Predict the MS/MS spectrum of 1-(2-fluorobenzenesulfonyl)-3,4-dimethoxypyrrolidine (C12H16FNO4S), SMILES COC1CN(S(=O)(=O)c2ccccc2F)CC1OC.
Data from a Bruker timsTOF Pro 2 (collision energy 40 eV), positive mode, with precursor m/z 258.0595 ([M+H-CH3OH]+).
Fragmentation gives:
Mid-size peaks [5-30%]: 75.0237, 98.0606 [C5H8NO+], 112.0309, 158.9940 | Big peaks [above 30% of base peak]: 95.0298 [C6H4F+]
